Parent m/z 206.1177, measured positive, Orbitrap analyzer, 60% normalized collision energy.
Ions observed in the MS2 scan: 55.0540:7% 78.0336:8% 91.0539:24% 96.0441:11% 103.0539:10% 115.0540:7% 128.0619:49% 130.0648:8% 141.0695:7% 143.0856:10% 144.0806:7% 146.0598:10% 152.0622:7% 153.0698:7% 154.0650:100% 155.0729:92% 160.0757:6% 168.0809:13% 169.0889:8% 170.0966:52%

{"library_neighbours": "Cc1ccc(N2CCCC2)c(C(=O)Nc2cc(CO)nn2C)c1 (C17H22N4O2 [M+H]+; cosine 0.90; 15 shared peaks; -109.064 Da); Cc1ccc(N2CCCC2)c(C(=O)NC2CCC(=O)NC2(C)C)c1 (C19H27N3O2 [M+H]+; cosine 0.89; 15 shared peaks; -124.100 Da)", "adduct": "[M+H]+", "neutral_mass": "205.1103", "candidate_formulas": "C12H15NO2 (+0.7 ppm), C5H15N7S (-2.6 ppm), C9H16FNO3 (-4.9 ppm), C7H16ClN5 (+4.9 ppm)", "formula": "C12H15NO2", "precursor_ion": "C12H16NO2+", "fragments": "170.0966 C12H12N+, 155.0729 C11H9N+, 154.0650 C11H8N+, 128.0619 C10H8+, 91.0539 C7H7+", "smiles": "Cc1ccc(N2CCCC2)c(C(=O)O)c1"}
